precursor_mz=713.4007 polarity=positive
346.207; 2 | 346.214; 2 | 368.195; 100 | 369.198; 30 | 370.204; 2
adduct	[2M+Na]+
neutral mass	345.2052
formula	C19H27N3O3
fragments	368.195 C19H27N3NaO3+
instrument	Bruker timsTOF Pro 2
collision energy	stepped 20/40/60 eV
ccs	272.8
